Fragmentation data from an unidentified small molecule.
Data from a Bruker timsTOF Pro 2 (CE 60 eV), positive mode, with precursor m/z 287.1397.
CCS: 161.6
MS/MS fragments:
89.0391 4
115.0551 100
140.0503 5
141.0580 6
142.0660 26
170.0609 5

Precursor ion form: [M+H]+. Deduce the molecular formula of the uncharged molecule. C16H18N2O3. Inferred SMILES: CCCN(CC(=O)O)C(=O)c1cccc2ccc(C)nc12.
